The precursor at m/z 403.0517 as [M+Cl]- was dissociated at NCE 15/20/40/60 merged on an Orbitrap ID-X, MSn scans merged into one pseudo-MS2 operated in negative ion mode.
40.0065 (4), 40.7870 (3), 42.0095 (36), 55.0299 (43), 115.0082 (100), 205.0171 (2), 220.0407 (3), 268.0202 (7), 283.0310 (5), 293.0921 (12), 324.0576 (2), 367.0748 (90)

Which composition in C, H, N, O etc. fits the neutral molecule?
C14H17ClN6O2S
Top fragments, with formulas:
367.0748 C14H16ClN6O2S-, 283.0310 C12H12ClN2O2S-, 268.0202 C12H11ClNO2S-, 115.0082 C2H3N4S-
How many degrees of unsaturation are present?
9
Tentative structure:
Cn1nnnc1SCC(=O)Nc1cc(Cl)ccc1N1CCOCC1
